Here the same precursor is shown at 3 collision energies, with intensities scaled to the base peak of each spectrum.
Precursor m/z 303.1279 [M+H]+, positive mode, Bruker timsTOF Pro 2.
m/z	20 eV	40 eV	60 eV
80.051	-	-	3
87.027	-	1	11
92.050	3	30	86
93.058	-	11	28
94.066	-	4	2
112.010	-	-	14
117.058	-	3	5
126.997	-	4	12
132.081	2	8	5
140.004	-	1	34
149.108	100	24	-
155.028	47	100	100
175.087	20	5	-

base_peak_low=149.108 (C9H13N2+); base_peak_high=155.028 (C6H7N2OS+)
- Note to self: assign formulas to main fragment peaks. 175.087 C10H11N2O+; 155.028 C6H7N2OS+; 149.108 C9H13N2+; 140.004 C5H4N2OS+; 126.997 C4H3N2OS+; 112.010 C4H4N2S+; 93.058 C6H7N+; 92.050 C6H6N+
- Elemental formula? C15H18N4OS
- Molecular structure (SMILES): C(C)c1cnc(NC(=O)N(Cc2ccccn2)C2CC2)s1
